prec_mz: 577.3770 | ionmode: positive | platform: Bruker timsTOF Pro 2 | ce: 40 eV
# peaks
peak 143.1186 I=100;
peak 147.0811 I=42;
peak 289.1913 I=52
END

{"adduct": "[2M+H]+", "formula": "C17H24N2O2", "groups": "methoxy, urea, benzene ring", "smiles": "COc1cccc2c1CCC2NC(=O)NC1CCCCC1"}
